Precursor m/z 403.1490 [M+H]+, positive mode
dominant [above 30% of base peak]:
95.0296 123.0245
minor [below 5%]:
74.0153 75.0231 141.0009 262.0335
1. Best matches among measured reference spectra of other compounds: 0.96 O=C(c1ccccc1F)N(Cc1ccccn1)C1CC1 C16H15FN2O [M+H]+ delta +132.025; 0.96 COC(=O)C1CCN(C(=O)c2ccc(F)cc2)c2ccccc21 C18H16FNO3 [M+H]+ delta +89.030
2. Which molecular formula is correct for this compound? C21H23FN2O3S
3. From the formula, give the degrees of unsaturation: 11
4. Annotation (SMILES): Cc1cc(NC(=O)c2cccc(F)c2)sc1C(=O)N1CC(C2CCOCC2)C1
5. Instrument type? Bruker timsTOF Pro 2
6. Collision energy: 60 eV
7. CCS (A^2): 205.0
